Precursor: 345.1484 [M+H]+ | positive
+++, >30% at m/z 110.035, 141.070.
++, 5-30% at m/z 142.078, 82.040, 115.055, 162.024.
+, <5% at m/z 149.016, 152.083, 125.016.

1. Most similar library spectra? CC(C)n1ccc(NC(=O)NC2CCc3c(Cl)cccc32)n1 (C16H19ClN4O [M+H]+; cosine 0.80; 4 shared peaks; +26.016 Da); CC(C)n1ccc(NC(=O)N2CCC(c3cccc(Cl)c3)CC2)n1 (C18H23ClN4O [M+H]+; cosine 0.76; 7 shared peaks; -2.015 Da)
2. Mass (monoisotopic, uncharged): 344.1404
3. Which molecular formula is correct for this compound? C18H21ClN4O
4. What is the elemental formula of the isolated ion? C18H22ClN4O+
5. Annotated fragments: 162.024 C10H7Cl+, 152.083 C7H10N3O+, 149.016 C9H6Cl+, 142.078 C11H10+, 141.070 C11H9+, 115.055 C9H7+, 110.035 C4H4N3O+, 82.040 C3H4N3+
6. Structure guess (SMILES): CC(C)n1ccc(NC(=O)N2CC=C(c3cccc(Cl)c3)CC2)n1
7. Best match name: 4-(3-chlorophenyl)-N-[1-(propan-2-yl)-1H-pyrazol-3-yl]-1,2,3,6-tetrahydropyridine-1-carboxamide
8. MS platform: Bruker timsTOF Pro 2
9. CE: 60 eV
10. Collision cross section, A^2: 192.7
